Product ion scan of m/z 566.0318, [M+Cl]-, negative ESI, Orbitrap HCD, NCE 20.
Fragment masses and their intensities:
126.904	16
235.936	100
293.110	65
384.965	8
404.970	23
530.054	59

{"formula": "C21H21F3IN3O2", "fragments": "530.054 C21H20F3IN3O2-", "smiles": "O=C(c1ccc(F)c(F)c1Nc1ccc(I)cc1F)N1CC(O)(C2CCCCN2)C1", "name": "Cobimetinib"}
